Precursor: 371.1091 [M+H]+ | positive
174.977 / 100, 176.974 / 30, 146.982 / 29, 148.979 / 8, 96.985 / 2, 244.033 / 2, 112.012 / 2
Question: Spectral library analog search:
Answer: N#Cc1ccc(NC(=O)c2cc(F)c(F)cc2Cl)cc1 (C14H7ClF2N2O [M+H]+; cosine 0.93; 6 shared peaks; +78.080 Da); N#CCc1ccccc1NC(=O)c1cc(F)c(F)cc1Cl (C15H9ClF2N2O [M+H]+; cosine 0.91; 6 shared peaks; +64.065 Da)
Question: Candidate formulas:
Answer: C16H17ClF2N4O2 (+2.7 ppm), C16H26Cl2FO2P (-3.6 ppm), C10H17F6N4O2P (+6.7 ppm); 135 CHNOPSFCl formulas within 10 ppm
Question: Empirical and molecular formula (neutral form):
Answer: C16H17ClF2N4O2
Question: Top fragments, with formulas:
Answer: 174.977 C7H2ClF2O+, 146.982 C6H2ClF2+
Question: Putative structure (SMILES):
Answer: CCc1nc(CN2CCN(C(=O)c3cc(F)c(F)cc3Cl)CC2)no1
Question: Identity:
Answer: 1-(2-chloro-4,5-difluorobenzoyl)-4-[(5-ethyl-1,2,4-oxadiazol-3-yl)methyl]piperazine
Question: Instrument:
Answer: Bruker timsTOF Pro 2
Question: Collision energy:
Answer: 60 eV
Question: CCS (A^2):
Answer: 187.9
